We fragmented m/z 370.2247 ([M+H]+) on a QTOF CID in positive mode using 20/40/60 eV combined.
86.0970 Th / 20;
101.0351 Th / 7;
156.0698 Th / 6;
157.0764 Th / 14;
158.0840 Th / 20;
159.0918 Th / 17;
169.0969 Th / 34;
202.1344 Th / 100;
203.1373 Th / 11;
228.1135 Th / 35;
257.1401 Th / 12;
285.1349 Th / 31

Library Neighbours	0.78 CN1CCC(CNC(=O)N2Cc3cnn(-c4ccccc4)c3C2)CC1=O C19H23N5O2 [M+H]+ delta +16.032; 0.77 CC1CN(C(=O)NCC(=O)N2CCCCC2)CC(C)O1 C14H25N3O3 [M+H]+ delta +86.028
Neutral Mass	369.2165
Candidate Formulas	C11H29FN9O2P (+2.3 ppm), C20H27N5O2 (+2.6 ppm), C12H31N7O4S (+4.3 ppm); 34 CHNOPSFCl formulas within 10 ppm
Formula	C20H27N5O2
Fragments	285.1349 C15H17N4O2+; 228.1135 C13H14N3O+; 202.1344 C12H16N3+; 169.0969 C8H13N2O2+; 86.0970 C5H12N+
Neutral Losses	C5H11N (piperidine) to 285.1349
Name	4-(1H-indol-4-yl)-N-[2-oxo-2-(piperidin-1-yl)ethyl]piperazine-1-carboxamide
Smiles	O=C(CNC(=O)N1CCN(c2cccc3[nH]ccc23)CC1)N1CCCCC1
